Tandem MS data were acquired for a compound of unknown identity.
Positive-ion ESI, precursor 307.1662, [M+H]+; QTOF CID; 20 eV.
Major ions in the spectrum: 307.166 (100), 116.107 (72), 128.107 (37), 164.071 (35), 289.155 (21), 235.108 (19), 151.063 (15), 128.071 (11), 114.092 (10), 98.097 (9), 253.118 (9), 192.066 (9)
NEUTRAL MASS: 306.1580
PRECURSOR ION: C16H23N2O4+
FORMULA: C16H22N2O4
RDBE: 7
GROUPS: amide; benzene ring; morpholine
SMILES: CCC1CN(C(=O)COc2ccc(NC(C)=O)cc2)CCO1
